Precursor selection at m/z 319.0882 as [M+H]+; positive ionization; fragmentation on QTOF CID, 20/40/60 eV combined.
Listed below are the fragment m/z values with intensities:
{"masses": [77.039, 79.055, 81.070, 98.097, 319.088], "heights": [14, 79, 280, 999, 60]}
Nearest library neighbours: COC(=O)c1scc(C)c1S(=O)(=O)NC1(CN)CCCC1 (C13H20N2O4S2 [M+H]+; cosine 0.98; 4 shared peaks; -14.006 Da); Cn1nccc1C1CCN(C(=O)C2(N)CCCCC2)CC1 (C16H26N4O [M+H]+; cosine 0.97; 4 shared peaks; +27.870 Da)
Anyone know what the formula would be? C13H19ClN2O3S
Any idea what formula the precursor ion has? C13H20ClN2O3S+
Major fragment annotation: 98.097 C6H12N+, 81.070 C6H9+, 79.055 C6H7+
Compound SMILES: COc1ccc(Cl)c(S(=O)(=O)NC2(CN)CCCC2)c1
